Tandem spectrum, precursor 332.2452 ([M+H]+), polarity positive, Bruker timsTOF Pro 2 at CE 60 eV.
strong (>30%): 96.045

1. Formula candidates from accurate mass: C15H30FN5O2 (-1.3 ppm), C18H29N5O (+2.2 ppm), C16H34N3O2P (-2.8 ppm), C18H37NS2 (+3.6 ppm), C15H33N5OS (-8.0 ppm); 8 CHNOPSFCl formulas within 10 ppm
2. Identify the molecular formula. C18H29N5O
3. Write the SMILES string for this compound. CCN1CCCC(CN(C)Cc2ncc(C)o2)C1c1cnn(C)c1
